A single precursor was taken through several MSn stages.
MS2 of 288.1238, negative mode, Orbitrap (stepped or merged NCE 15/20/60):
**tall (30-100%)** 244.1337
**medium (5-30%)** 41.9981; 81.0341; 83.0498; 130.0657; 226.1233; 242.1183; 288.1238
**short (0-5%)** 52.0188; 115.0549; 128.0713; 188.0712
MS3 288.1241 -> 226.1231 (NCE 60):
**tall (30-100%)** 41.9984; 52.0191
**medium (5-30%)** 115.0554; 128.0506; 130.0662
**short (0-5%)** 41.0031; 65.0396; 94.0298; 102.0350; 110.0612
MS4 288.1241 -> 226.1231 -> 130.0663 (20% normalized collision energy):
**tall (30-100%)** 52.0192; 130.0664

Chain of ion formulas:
C16H18NO4- -(CH2O3)-> C15H16NO- -(C6H8O)-> C9H8N-
Selected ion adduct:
[M-H]-
Best-fit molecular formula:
C16H19NO4
Proposed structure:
C1(C(=O)NC2(C(=O)O)CCc3ccccc32)CCCCO1
